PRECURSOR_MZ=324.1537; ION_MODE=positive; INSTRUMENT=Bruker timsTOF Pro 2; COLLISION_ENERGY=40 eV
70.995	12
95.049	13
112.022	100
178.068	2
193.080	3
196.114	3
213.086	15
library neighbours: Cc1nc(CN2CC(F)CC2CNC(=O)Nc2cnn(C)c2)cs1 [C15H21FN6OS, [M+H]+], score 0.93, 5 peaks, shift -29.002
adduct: [M+H]+
formula: C16H22FN3OS
precursor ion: C16H23FN3OS+
smiles: O=C(NCC1CC(F)CN1Cc1csc(C)n1)C1=CCCC1
